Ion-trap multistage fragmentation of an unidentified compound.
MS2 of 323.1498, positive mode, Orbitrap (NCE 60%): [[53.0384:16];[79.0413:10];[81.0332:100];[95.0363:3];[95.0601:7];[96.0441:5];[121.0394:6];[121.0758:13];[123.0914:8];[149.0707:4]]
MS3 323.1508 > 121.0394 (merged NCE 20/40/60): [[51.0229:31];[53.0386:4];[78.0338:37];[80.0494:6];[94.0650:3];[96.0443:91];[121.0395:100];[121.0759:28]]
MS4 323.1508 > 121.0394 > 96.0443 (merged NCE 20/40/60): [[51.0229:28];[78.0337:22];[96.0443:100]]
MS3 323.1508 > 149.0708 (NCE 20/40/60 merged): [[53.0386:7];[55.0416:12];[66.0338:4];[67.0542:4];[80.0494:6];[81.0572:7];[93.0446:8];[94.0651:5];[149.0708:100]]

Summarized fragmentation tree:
C18H19N4O2+ -(C12H14N2O)-> C6H5N2O+
C18H19N4O2+ -(C10H10N2O)-> C8H9N2O+
Question: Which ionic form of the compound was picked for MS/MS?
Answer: [M+H]+
Question: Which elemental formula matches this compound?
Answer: C18H18N4O2
Question: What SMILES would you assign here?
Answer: Cn1nc2c(c1C(=O)N(Cc1ccco1)c1ccccn1)CCC2
